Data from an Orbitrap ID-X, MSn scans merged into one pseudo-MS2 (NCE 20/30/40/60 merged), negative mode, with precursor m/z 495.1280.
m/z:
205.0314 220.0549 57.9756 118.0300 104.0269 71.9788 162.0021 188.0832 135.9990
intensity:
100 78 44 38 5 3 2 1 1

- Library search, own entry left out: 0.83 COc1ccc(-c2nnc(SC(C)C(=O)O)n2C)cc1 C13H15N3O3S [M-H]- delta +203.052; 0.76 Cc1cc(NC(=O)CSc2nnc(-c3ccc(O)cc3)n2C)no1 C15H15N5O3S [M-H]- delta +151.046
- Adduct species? [M-H]-
- Formulas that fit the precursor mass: C23H24N6O3S2 (+0.3 ppm), C21H24ClF2N6O2P (-0.4 ppm), C21H33ClO7S2 (-0.7 ppm), C17H27Cl2FN8O2S (+2.8 ppm); 231 CHNOPSFCl formulas within 5 ppm
- Neutral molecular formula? C23H24N6O3S2
- Write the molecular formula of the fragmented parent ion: C23H23N6O3S2-
- Canonical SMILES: O(C)c1ccc(-c2nnc(SCC(=O)CSc3nnc(-c4ccc(OC)cc4)n3C)n2C)cc1
